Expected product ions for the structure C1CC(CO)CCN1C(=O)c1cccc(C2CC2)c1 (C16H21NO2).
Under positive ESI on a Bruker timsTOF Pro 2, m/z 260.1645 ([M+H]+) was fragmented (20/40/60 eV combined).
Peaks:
89.0389 25 C7H5+
91.0550 321 C7H7+
115.0551 543 C9H7+
117.0706 178 C9H9+
145.0657 999 C10H9O+
260.1651 511 C16H22NO2+
Ion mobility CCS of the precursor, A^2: 165.2
